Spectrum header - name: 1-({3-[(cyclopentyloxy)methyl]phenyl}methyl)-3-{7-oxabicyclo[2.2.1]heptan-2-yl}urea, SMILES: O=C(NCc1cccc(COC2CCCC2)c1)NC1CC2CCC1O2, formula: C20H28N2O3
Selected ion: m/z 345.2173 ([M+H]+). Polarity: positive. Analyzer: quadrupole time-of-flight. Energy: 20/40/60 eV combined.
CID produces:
77.039 11
79.055 17
91.055 7
96.082 26
97.066 12
103.055 5
105.071 12
112.076 6
114.092 66
120.081 22
146.061 48
163.087 4
216.137 4
241.135 5
259.145 100
345.218 10
